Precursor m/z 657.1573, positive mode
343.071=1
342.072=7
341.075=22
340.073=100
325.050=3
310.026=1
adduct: [2M+Na]+
formula: C15H15N3O3S
instrument: Bruker timsTOF Pro 2
collision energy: stepped 20/40/60 eV
ccs: 240.4
